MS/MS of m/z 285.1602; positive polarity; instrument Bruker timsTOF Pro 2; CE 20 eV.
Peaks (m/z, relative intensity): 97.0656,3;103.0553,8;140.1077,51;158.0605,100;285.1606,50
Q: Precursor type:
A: [M+H]+
Q: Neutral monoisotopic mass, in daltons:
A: 284.1525
Q: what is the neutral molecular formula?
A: C17H20N2O2
Q: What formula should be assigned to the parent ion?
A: C17H21N2O2+
Q: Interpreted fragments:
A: 158.0605 C10H8NO+, 140.1077 C8H14NO+
Q: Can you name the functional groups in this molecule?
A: tertiary amine; benzene ring; pyrrolidine
Q: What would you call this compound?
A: 7-[(5-phenyl-1,3-oxazol-2-yl)methyl]-2-oxa-7-azaspiro[4.4]nonane
Q: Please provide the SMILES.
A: c1ccc(-c2cnc(CN3CCC4(CCOC4)C3)o2)cc1
